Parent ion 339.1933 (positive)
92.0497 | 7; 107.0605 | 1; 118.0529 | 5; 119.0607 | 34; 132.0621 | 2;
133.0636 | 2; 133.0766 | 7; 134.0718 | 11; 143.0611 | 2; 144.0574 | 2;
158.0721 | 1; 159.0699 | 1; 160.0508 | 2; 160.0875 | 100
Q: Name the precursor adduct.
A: [M+H]+
Q: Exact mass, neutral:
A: 338.1855
Q: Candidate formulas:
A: C18H22N6O (+1.5 ppm), C14H27FN2O6 (+2.1 ppm), C17H32ClFOS (+4.1 ppm), C14H30N2O5S (-4.5 ppm); 36 CHNOPSFCl formulas within 10 ppm
Q: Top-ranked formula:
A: C18H22N6O
Q: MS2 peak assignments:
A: 160.0875 C9H10N3+; 134.0718 C7H8N3+; 119.0607 C7H7N2+; 118.0529 C7H6N2+
Q: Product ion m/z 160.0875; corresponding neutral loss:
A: C9H13N3O
Q: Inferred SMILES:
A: CC(C(=O)Nc1nc2ccccc2n1C1CCCCC1)n1cncn1
Q: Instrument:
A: Bruker timsTOF Pro 2
Q: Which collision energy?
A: 60 eV
Q: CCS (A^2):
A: 179.6
